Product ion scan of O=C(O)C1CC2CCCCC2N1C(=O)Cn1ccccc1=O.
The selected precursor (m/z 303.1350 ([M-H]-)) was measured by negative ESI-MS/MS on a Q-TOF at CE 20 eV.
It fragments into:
# ProductMz | Height [%] | annotation
303.136 | 100 | C16H19N2O4-
259.146 | 34 | C15H19N2O2-
241.134 | 3 | C15H17N2O-
168.104 | 47 | C9H14NO2-
108.046 | 17 | C6H6NO-
94.031 | 12 | C5H4NO-
